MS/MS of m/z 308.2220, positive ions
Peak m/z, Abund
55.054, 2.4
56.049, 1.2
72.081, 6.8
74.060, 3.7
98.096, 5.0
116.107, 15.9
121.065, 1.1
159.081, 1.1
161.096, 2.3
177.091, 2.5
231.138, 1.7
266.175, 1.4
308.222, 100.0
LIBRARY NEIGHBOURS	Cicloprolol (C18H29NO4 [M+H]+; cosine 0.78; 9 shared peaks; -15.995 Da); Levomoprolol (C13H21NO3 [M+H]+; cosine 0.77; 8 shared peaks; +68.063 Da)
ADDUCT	[M+H]+
CANDIDATE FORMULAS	C18H29NO3 (-0.1 ppm), C13H30ClN5O (+2.7 ppm), C12H30N5O2P (+3.3 ppm), C11H26FN7O2 (+5.0 ppm); 7 CHNOPSFCl formulas within 5 ppm
FORMULA	C18H29NO3
FRAGMENTS	116.107 C6H14NO+, 98.096 C6H12N+, 74.060 C3H8NO+, 72.081 C4H10N+
CLASS	Benzenoids > Phenols > Tyrosols and derivatives
NAME	Levobetaxolol
SMILES	CC(C)NCC(O)COc1ccc(CCOCC2CC2)cc1
INSTRUMENT	Orbitrap ID-X
COLLISION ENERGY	NCE 20
